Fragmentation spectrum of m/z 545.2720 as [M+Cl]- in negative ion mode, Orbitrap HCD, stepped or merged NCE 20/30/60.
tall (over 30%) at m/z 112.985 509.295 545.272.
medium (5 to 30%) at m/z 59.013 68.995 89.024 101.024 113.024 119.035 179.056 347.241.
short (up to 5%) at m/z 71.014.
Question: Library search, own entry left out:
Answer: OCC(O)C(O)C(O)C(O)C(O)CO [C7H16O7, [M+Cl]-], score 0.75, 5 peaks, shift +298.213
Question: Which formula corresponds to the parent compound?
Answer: C24H46O11
Question: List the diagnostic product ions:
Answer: 113.024 = hexuronic-acid or hexose ring fragment; 59.013 = acetate or sugar cross-ring ion
Question: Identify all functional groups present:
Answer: alcohol; glycoside; long alkyl chain
Question: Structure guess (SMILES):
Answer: C1(O)C(OCCCCCCCCCCCC)OC(CO)C(OC2OC(CO)C(O)C(O)C2O)C1O
